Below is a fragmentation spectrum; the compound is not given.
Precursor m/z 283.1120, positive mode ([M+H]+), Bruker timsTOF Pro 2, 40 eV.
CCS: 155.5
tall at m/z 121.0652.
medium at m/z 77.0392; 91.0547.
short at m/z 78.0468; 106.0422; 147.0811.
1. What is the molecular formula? C13H18N2O3S
2. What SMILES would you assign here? CNC(=O)NC(=O)C(C)SCc1cccc(OC)c1
